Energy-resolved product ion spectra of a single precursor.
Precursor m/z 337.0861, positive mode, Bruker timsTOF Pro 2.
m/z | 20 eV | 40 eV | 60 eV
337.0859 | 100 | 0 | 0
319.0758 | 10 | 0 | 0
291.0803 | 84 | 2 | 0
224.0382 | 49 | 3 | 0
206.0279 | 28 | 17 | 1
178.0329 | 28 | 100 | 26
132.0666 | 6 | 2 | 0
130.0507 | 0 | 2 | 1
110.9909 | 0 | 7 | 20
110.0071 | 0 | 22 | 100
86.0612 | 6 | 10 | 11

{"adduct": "[M+H]+", "fragments": "291.0803 C14H15N2O3S+; 206.0279 C10H8NO2S+; 178.0329 C9H8NOS+; 86.0612 C4H8NO+", "formula": "C15H16N2O5S", "smiles": "Cc1oc(-c2cccs2)nc1CC(=O)N1CCOCC1C(=O)O"}
